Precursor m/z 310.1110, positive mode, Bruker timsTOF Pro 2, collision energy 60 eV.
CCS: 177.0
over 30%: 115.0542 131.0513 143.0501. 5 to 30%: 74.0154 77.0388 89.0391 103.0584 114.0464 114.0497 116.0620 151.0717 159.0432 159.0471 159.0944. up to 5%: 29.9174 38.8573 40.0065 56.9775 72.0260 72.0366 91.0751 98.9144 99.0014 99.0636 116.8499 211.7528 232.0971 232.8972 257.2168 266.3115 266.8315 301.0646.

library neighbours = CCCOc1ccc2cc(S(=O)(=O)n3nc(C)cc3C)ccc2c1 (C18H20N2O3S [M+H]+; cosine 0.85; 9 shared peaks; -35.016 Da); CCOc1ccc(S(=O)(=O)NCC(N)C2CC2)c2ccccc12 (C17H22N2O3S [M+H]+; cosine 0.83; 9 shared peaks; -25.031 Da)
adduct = [M+H]+
formula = C15H19NO4S
fragments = 143.0501 C10H7O+, 116.0620 C9H8+, 115.0542 C9H7+
smiles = CCOc1ccc(S(=O)(=O)NCC(C)O)c2ccccc12
name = 4-ethoxy-N-(2-hydroxypropyl)naphthalene-1-sulfonamide
